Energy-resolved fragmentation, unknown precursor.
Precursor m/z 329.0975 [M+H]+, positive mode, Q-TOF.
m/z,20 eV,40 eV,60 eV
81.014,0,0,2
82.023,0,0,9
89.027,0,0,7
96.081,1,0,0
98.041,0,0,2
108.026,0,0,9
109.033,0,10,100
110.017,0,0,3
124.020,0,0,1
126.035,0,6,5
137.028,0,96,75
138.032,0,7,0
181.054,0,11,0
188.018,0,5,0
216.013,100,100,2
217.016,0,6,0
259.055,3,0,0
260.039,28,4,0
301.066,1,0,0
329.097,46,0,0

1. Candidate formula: C14H17FN2O4S
2. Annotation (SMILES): C1CC12COCCN2C(=O)c1ccc(F)c(NS(C)(=O)=O)c1
